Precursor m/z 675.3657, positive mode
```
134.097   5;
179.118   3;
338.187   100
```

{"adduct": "[2M+H]+", "formula": "C20H23N3O2", "smiles": "CC(=O)Nc1cccc(C(C)NC(=O)NC2Cc3ccccc3C2)c1", "name": "N-[3-(1-{[(2,3-dihydro-1H-inden-2-yl)carbamoyl]amino}ethyl)phenyl]acetamide", "instrument": "Bruker timsTOF Pro 2", "collision_energy": "20 eV", "ccs": "254.1"}
